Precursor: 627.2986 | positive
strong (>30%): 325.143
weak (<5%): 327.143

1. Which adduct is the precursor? [2M+Na]+
2. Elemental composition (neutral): C16H19FN4O
3. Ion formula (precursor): C32H38F2N8NaO2+
4. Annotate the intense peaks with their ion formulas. 325.143 C16H19FN4NaO+
5. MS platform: Bruker timsTOF Pro 2
6. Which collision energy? 20 eV
7. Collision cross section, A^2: 252.2
